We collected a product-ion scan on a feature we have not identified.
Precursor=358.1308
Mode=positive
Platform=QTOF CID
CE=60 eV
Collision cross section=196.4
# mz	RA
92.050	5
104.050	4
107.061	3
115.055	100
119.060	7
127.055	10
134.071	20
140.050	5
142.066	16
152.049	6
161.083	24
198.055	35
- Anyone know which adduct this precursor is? [M+H]+
- Write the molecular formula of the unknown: C20H15N5O2
- Molecular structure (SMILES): O=C(Nc1ccc(-c2nnc[nH]2)cc1)c1ccc(-c2ccccc2)[nH]c1=O
